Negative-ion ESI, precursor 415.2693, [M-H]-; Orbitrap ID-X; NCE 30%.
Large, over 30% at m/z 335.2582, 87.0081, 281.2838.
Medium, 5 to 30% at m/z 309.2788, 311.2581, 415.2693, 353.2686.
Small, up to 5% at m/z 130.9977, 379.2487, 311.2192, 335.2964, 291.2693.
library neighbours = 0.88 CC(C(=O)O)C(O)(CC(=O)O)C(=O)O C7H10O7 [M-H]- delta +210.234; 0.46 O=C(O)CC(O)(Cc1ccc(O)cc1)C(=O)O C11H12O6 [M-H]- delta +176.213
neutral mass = 416.2774
formula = C22H40O7
fragments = 335.2582 C21H35O3-; 311.2581 C19H35O3-; 309.2788 C20H37O2-; 281.2838 C19H37O-; 87.0081 C3H3O3-
class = Carboxylic acids and derivatives
name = Agaric acid
smiles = CCCCCCCCCCCCCCCCC(C(=O)O)C(O)(CC(=O)O)C(=O)O
